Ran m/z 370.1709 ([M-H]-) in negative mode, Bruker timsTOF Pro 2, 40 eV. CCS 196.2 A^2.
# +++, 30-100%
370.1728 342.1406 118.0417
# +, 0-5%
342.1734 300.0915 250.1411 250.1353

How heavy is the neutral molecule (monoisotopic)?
371.1780
Formula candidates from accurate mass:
C19H25N5OS (+0.5 ppm), C15H30FNO6S (+1.0 ppm), C20H26N3O2P (+5.2 ppm), C13H27F2N5O3S (-5.6 ppm), C23H27ClFN (-9.2 ppm); 55 CHNOPSFCl formulas within 10 ppm
Formula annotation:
C19H25N5OS
Annotate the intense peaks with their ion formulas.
342.1406 C17H20N5OS-, 300.0915 C14H14N5OS-, 250.1411 C13H20N3S-
Putative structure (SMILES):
O=C(c1csc(Nc2ccccn2)n1)N1CCCN(CC2CCC2)CC1
